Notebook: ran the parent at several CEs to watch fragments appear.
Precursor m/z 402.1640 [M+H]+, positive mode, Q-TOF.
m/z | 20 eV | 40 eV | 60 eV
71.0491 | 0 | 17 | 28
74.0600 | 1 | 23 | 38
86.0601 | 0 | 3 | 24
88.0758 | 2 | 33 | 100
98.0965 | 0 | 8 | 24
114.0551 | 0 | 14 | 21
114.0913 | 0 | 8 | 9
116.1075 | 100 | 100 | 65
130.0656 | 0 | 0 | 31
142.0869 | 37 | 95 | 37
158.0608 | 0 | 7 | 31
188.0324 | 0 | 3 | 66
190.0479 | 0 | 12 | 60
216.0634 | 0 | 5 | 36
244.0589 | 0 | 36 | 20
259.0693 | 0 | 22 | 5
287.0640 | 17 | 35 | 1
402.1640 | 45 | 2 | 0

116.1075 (C6H14NO+) rules the low-energy spectrum, and 88.0758 (C4H10NO+) rules the high-energy one.
{"fragments": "287.0640 C12H10F3N2O3+; 259.0693 C11H10F3N2O2+; 244.0589 C11H9F3NO2+; 216.0634 C10H9F3NO+; 190.0479 C8H7F3NO+; 188.0324 C8H5F3NO+; 142.0869 C7H12NO2+; 130.0656 C9H8N+", "formula": "C18H22F3N3O4", "smiles": "CCN(C(=O)NC1CCN(c2cccc(OC(F)(F)F)c2)C1=O)C1CCOC1"}
